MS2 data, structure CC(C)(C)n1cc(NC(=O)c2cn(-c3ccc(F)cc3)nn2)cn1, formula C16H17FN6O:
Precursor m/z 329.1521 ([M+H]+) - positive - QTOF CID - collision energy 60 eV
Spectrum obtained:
- 94.040   65 C4H4N3+
- 95.030   56 C6H4F+
- 107.030   41
- 109.045   46 C7H6F+
- 110.036   36 C4H4N3O+
- 111.048   34
- 122.040   55
- 124.056   48
- 126.034   24
- 134.040   100
- 136.056   38
- 146.041   55
- 147.036   54 C8H4FN2+
- 149.052   40
- 160.044   15
- 161.051   26
- 162.036   40
- 163.068   17
- 173.052   70
- 189.047   20
Ion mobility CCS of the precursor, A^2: 187.7
